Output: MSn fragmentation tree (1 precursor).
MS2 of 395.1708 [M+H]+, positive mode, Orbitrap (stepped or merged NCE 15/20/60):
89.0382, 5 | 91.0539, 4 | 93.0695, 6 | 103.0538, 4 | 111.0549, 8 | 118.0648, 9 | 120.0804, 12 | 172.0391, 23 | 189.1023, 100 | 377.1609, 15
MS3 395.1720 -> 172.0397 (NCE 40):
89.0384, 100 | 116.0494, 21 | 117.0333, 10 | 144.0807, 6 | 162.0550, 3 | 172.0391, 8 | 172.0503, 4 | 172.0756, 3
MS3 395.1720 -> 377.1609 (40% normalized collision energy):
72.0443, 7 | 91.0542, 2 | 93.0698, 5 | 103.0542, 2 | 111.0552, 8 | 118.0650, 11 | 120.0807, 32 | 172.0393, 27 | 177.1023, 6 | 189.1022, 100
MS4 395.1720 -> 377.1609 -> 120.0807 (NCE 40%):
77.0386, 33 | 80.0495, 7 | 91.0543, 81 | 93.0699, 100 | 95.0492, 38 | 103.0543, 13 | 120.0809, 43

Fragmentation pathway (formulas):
C21H23N4O4+ -(C11H17N3O2)-> C10H6NO2+
C21H23N4O4+ -(H2O)-> C21H21N4O3+ -(C13H11N3O3)-> C8H10N+
- Give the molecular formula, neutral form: C21H22N4O4
- SMILES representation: Cn1cc2c(n1)C(O)CC1(CCN(C(=O)c3ccc(-c4cnco4)cc3)CC1)O2
